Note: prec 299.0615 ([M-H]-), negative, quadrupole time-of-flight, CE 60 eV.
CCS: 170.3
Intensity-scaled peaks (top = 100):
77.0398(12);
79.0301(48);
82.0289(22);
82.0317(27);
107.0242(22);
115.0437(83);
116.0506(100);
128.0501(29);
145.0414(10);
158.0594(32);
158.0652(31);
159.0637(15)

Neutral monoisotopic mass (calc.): 300.0681
PRECURSOR_FORMULA: C14H11N4O2S-
Fragment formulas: 116.0506 C8H6N-; 115.0437 C8H5N-; 79.0301 C4H3N2-
Ion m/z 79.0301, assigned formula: C4H3N2-
Interpret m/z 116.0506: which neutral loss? C6H5N3O2S
What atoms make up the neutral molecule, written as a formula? C14H12N4O2S
What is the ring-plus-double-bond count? 11
Which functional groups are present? amide; benzene ring
In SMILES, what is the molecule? Cc1nnc(NC(=O)c2c(-c3ccccc3)noc2C)s1
Identity: 5-methyl-N-(5-methyl-1,3,4-thiadiazol-2-yl)-3-phenyl-1,2-oxazole-4-carboxamide
